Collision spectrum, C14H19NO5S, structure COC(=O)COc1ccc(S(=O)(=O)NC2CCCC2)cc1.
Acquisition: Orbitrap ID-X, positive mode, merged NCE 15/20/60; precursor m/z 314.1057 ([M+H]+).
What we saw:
<peaks>
79.0539 Th / 0.93
95.0488 Th / 0.09
107.0488 Th / 0.59
135.0436 Th / 0.09
138.9848 Th / 0.04
167.0700 Th / 0.04
184.0173 Th / 0.08
186.0219 Th / 0.70
229.0166 Th / 0.96
246.0432 Th / 1.00
</peaks>
